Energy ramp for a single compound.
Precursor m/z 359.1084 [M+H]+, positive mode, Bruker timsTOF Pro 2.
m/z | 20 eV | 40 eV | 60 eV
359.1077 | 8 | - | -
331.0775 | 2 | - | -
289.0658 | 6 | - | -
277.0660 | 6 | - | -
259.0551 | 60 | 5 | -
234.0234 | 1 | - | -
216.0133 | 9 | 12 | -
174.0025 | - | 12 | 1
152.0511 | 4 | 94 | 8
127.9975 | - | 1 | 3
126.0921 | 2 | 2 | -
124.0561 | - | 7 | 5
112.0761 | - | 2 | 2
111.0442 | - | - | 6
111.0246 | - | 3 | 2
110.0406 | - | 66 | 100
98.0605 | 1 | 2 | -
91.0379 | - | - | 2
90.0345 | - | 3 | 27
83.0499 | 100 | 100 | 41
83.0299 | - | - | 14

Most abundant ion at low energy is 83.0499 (C5H7O+); at high energy it is 110.0406 (C6H5FN+).
FRAGMENTS	259.0551 C10H12FN2O3S+, 216.0133 C8H7FNO3S+, 174.0025 C6H5FNO2S+, 152.0511 C8H7FNO+, 110.0406 C6H5FN+, 83.0499 C5H7O+
FORMULA	C15H19FN2O5S
SMILES	CC(=O)Nc1cc(S(=O)(=O)N2CCOCC23CCOC3)ccc1F
NAME	N-(5-{2,9-dioxa-6-azaspiro[4.5]decane-6-sulfonyl}-2-fluorophenyl)acetamide
